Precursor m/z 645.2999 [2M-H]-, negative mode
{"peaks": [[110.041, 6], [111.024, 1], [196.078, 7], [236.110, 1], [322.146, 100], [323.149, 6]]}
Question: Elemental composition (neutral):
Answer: C17H22FNO4
Question: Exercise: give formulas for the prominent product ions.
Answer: 322.146 C17H21FNO4-; 196.078 C10H11FNO2-
Question: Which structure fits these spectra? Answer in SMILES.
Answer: CC(C)(Oc1ccc(F)cc1)C(=O)NC1CCC(C(=O)O)CC1
Question: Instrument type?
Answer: Bruker timsTOF Pro 2
Question: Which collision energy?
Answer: stepped 20/40/60 eV
Question: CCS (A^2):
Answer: 263.1
